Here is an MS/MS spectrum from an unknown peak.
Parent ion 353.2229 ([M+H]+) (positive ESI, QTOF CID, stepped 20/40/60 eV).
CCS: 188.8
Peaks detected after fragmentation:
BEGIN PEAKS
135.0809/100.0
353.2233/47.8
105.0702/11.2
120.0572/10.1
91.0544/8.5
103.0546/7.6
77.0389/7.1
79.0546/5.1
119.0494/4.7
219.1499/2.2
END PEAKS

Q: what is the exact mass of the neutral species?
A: 352.2151
Q: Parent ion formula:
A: C22H29N2O2+
Q: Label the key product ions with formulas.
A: 135.0809 C9H11O+; 120.0572 C8H8O+; 105.0702 C8H9+
Q: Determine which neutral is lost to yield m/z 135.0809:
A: C13H18N2O
Q: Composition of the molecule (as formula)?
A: C22H28N2O2
Q: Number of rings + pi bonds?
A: 10
Q: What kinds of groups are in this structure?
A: amide, methoxy, tertiary amine, benzene ring, piperidine
Q: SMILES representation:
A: COc1cc(CN2CCC(NC(=O)c3ccccc3C)CC2)ccc1C
